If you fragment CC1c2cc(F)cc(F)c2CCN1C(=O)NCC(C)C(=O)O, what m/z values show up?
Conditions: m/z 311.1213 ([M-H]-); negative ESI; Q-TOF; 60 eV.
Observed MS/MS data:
178.0409 536
166.0457 711 C9H6F2N-
160.0557 646 C10H7FN-
151.0380 448 C9H5F2-
146.0411 999 C9H5FN-
139.0375 701 C8H5F2-
114.0295 467 C6H4F2-
73.0288 650 C3H5O2-
CCS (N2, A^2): 174.8
